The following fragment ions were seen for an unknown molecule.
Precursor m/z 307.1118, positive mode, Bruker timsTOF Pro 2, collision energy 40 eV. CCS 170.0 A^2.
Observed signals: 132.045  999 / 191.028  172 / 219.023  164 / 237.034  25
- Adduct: [M+H]+
- Monoisotopic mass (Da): 306.1038
- For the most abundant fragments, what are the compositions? 219.023 C10H7N2O2S+; 191.028 C9H7N2OS+
- Which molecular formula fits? C15H18N2O3S
- Structural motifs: carboxylic acid; thioether; benzene ring; pyrimidine
- Proposed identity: 2-{[3-(3-methylbutyl)-4-oxo-3,4-dihydroquinazolin-2-yl]sulfanyl}acetic acid
- Structure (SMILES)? CC(C)CCn1c(SCC(=O)O)nc2ccccc2c1=O
